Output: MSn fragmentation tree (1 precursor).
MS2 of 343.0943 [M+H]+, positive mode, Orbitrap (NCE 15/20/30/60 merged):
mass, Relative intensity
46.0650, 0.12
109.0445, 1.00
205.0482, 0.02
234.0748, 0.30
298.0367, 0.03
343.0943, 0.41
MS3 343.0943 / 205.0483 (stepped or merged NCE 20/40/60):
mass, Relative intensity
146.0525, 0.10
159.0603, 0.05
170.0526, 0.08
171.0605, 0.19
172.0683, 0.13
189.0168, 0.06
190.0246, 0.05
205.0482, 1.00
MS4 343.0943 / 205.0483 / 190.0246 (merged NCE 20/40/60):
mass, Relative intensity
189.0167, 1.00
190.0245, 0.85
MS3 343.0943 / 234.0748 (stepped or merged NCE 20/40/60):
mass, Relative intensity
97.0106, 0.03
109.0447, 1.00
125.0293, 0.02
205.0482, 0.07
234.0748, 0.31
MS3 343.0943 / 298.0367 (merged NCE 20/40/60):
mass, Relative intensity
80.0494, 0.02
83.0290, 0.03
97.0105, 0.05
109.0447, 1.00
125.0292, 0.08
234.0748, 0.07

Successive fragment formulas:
C15H20FN2O2S2+, minus C2H7N gives C13H13FNO2S2+
Composition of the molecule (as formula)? C15H19FN2O2S2
Report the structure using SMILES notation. CN(C)C(CNS(=O)(=O)Cc1ccc(F)cc1)c1ccsc1
